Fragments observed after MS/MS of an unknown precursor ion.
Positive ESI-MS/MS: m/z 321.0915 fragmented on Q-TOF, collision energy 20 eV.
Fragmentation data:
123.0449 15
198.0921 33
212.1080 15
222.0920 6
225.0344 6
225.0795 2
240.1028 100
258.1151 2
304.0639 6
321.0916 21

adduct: [M+H]+
neutral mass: 320.0831
precursor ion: C15H17N2O4S+
fragments: 240.1028 C15H14NO2+; 198.0921 C13H12NO+; 123.0449 C7H7O2+
formula: C15H16N2O4S
rdbe: 9
groups: amide, sulfonamide, benzene ring, furan
smiles: Cc1cc(C(=O)N2CCc3ccc(S(N)(=O)=O)cc32)c(C)o1
name: 1-(2,5-dimethylfuran-3-carbonyl)-2,3-dihydro-1H-indole-6-sulfonamide
